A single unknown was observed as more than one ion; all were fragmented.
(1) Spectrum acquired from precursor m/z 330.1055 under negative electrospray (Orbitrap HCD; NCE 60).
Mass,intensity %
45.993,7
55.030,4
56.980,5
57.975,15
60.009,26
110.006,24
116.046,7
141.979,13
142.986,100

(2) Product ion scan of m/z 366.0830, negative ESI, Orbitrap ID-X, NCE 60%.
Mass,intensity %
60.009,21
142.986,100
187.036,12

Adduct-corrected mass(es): 331.1128 from 330.1055 as [M-H]-, 331.1136 from 366.0830 as [M+Cl]-.
- Write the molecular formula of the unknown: C12H21N5O2S2
- For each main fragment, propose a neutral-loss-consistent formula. from the [M+Cl]- precursor, 187.036 C7H11N2S2-; 142.986 C5H5NS2-
- Annotated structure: CNC(=C[N+](=O)[O-])NCCSCc1csc(CN(C)C)n1
- Library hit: Axid Ar
